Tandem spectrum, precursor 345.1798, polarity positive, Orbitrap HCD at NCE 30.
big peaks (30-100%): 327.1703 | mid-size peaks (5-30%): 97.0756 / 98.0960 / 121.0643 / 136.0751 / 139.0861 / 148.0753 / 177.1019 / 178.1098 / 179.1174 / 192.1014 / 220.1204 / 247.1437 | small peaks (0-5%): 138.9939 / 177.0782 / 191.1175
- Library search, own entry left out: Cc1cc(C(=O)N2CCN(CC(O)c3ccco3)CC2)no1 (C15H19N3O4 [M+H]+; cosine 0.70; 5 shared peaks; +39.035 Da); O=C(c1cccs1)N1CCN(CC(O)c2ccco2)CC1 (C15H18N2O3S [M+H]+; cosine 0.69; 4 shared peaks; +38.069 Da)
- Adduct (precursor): [M+H]+
- Elemental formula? C19H24N2O4
- Annotated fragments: 327.1703 C19H23N2O3+; 220.1204 C12H16N2O2+; 179.1174 C10H15N2O+; 139.0861 C7H11N2O+; 97.0756 C5H9N2+
- Which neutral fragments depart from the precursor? H2O (water) to 327.1703
- Assigned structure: Cc1ccccc1OCC(=O)N1CCN(CC(O)c2ccco2)CC1
